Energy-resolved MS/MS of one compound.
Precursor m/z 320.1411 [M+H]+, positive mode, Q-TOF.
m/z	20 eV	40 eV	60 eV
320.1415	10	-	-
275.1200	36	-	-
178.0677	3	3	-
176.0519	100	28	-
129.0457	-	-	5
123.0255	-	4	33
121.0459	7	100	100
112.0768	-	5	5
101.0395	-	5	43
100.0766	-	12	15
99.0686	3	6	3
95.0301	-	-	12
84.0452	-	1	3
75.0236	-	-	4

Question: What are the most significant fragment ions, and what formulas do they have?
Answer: 275.1200 C15H16FN2O2+, 176.0519 C10H7FNO+, 100.0766 C5H10NO+, 95.0301 C6H4F+
Question: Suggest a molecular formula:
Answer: C16H18FN3O3
Question: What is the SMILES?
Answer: CC1OCCN(Cc2ncc(-c3ccc(F)cc3)o2)C1C(N)=O
